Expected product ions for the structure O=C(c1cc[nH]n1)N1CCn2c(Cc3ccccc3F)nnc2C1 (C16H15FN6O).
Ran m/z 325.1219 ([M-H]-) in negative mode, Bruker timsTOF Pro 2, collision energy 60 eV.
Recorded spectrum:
dominant, 30-100%	141.0458, 169.0636, 67.0304, 136.0507
intermediate, 5-30%	109.0405, 156.0575, 155.0472, 189.0704, 134.0423
minor, 0-5%	134.0579, 119.0259, 234.0690, 109.0494, 211.1030
CCS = 178.6
